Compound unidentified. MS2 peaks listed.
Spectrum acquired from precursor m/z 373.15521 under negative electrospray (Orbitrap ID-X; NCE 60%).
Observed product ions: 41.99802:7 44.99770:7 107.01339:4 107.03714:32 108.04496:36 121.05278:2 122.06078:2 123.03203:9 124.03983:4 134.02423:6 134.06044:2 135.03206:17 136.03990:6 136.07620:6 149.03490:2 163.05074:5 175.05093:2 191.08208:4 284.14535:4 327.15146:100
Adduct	[M+HCOO]-
Neutral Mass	328.1587
Precursor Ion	C20H22FN2O4-
Fragments	327.15146 C19H20FN2O2-; 108.04496 C6H6NO-; 107.03714 C6H5NO-
Neutral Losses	CH2O2 (formic acid from the adduct) to 327.15146
Diagnostic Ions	41.99802 = cyanate
Formula	C19H21FN2O2
Rdbe	10
Groups	amide, benzene ring, pyridine, aryl fluoride
Smiles	C1(c2ccc(F)cc2)CCCN(C(=O)c2c[nH]c(=O)cc2C)CC1
